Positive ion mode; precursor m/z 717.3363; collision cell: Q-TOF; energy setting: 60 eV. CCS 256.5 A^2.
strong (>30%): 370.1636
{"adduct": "[2M+Na]+", "formula": "C19H25NO5", "precursor_ion": "C38H50N2NaO10+"}
